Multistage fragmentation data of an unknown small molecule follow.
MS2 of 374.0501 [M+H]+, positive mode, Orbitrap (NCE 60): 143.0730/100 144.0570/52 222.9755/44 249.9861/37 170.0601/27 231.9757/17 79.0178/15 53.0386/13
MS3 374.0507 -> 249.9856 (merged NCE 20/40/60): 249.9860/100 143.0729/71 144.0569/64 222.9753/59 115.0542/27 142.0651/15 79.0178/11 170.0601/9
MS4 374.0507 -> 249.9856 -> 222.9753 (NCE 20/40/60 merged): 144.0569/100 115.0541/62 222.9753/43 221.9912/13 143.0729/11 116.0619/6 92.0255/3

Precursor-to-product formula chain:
C17H17BrN3O2+ -(C6H8N2O)-> C11H9BrNO+ -(CHN)-> C10H8BrO+
FORMULA	C17H16BrN3O2
SMILES	Cc1cc(C)n(Cc2ccc(C(=O)Nc3cccc(Br)c3)o2)n1
